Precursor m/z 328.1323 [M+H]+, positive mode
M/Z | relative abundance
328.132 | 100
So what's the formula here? C17H18ClN5. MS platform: Orbitrap ID-X. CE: 20% (normalized).
